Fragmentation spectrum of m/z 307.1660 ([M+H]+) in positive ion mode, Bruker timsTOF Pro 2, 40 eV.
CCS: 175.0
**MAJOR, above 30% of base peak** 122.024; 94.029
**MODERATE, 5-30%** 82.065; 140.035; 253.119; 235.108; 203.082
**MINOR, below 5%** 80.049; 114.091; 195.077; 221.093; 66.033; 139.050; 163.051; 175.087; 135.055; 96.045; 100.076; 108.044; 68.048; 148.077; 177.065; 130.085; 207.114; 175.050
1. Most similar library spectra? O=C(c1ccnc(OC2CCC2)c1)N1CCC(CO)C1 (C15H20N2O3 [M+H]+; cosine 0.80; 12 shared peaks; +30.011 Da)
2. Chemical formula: C16H22N2O4
3. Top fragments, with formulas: 122.024 C6H4NO2+, 94.029 C5H4NO+, 82.065 C5H8N+
4. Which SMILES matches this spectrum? C1CC(Oc2cc(C(=O)N3CC(OC)CC3CO)ccn2)C1
